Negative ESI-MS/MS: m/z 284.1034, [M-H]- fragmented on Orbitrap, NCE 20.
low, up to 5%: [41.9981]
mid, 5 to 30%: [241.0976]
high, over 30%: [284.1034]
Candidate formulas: C10H15F4N3O2 (+2.2 ppm), C15H15N3O3 (-2.3 ppm), C8H12FN9O2 (+3.1 ppm), C15H18ClF2N (+3.8 ppm); 13 CHNOPSFCl formulas within 5 ppm. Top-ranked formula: C15H15N3O3. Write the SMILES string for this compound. O=C(Nc1ccc(-c2noc(=O)[nH]2)cc1)C1CC=CCC1.
